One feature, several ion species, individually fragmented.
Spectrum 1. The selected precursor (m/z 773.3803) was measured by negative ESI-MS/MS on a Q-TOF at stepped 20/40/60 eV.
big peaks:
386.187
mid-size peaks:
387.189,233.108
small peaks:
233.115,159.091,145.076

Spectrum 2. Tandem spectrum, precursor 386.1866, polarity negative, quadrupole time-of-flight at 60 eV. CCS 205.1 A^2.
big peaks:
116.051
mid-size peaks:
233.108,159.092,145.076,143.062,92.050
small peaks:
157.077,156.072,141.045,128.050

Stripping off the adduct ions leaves 387.1938 from 773.3803 as [2M-H]-; 387.1939 from 386.1866 as [M-H]-.
1. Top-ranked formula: C24H25N3O2
2. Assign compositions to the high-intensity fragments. from the [M-H]- precursor, 233.108 C16H13N2-; 159.092 C10H11N2-; 143.062 C9H7N2-; 116.051 C8H6N-; 92.050 C6H6N-
3. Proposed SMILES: Cc1ccc(-c2nn(-c3ccccc3)cc2CNC2CC3(C2)CC3C(=O)O)cc1
